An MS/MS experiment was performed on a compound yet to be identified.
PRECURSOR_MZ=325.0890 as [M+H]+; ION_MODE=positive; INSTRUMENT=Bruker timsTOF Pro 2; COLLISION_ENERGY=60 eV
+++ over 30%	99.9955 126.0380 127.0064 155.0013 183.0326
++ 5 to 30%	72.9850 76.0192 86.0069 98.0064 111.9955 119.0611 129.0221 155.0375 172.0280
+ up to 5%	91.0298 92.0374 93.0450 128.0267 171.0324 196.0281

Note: [M+H]+ assumed; M = 325.0890 - 1.0073 = 324.0817 Da.
Elemental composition C14H17ClN4OS (+1.7 ppm, RDBE 8), picked from 80 formulas within 10 ppm.
Interpretation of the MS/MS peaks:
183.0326 C8H8ClN2O+, loss of C6H10N2S
172.0280 C6H7ClN3O+, loss of C8H11NS
155.0375 C7H8ClN2+, loss of C7H10N2OS
155.0013 C6H4ClN2O+, loss of C8H14N2S
129.0221 C5H6ClN2+, loss of C9H12N2OS
127.0064 C5H4ClN2+, loss of C9H14N2OS
126.0380 C6H8NS+, loss of C8H10ClN3O
111.9955 C5H3ClN+, loss of C9H15N3OS
86.0069 C3H4NS+, loss of C11H14ClN3O
For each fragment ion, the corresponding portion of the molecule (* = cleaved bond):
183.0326 *C(=O)c1cnc(NCC)c(Cl)c1
172.0280 *NC(=O)c1cnc(N*)c(Cl)c1
155.0375 *c1cnc(NCC)c(Cl)c1
129.0221 *Nc1ncc(*)cc1Cl
Pretty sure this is CCNc1ncc(C(=O)NC(C)(C)c2nccs2)cc1Cl - formula checks out as C14H17ClN4OS.
